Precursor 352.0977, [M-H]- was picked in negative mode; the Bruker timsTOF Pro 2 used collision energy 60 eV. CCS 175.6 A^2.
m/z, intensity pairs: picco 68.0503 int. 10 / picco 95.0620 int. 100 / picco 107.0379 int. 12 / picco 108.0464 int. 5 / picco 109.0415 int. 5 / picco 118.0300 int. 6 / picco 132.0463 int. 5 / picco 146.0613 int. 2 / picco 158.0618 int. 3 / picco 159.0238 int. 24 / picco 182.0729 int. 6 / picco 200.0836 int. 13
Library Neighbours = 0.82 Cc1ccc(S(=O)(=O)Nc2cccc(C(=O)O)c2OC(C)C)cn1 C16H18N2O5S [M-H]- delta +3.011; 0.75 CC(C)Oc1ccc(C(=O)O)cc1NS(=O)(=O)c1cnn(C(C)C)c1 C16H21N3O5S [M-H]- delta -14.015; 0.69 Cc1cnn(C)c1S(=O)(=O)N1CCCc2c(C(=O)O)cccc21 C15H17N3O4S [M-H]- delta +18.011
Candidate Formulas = C15H19N3O5S (+1.2 ppm), C7H19Cl2F2N9O (-2.2 ppm), C11H20F5N3S2 (+8.8 ppm), C10H23ClF2N3O4P (-9.3 ppm); 96 CHNOPSFCl formulas within 10 ppm
Formula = C15H19N3O5S
Smiles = Cc1cnn(C)c1S(=O)(=O)Nc1cccc(C(=O)O)c1OC(C)C
